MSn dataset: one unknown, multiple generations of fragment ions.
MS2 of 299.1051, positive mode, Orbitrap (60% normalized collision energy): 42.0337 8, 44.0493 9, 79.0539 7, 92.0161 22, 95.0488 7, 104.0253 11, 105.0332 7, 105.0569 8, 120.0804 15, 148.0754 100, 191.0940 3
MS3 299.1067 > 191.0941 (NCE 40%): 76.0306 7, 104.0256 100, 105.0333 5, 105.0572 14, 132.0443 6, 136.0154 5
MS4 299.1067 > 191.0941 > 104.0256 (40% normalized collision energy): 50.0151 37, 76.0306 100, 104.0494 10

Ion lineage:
C13H19N2O4S+ -(C2H6NO2S)-> C11H13NO2+ -(C4H9NO)-> C7H4O+
{"adduct": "[M+H]+", "formula": "C13H18N2O4S", "smiles": "CN(C)S(=O)(=O)c1ccc(C(=O)N2CC(CO)C2)cc1"}
